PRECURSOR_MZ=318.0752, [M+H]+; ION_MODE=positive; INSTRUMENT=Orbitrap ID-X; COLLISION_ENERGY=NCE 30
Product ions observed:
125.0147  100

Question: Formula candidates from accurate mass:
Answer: C14H12ClN5O2 (-0.1 ppm), C10H21FNO3PS2 (-1.7 ppm), C17H13F2NOS (-2.1 ppm), C17H10F3NO2 (+4.9 ppm); 35 CHNOPSFCl formulas within 5 ppm
Question: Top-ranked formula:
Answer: C14H12ClN5O2
Question: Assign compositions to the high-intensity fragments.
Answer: 125.0147 C7H6Cl+
Question: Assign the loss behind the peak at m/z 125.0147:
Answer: C7H7N5O2
Question: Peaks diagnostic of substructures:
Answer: 125.0147 = chlorobenzyl
Question: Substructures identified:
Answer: ketone; benzene ring; pyrimidine; aryl chloride
Question: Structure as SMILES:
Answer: CC(=O)Cn1cnc2c(nnn2Cc2ccccc2Cl)c1=O
Question: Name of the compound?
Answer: 3-(2-chlorobenzyl)-6-(2-oxopropyl)-3,6-dihydro-7H-[1,2,3]triazolo[4,5-d]pyrimidin-7-one
